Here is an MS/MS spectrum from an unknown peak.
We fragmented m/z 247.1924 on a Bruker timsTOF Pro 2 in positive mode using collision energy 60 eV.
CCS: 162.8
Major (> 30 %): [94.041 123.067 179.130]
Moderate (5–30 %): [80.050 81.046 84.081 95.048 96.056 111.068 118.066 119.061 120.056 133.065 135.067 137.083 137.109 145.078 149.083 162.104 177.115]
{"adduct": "[M+H]+", "formula": "C14H22N4", "smiles": "c1cc(N2CCCCC2)nc(NC2CCCC2)n1"}
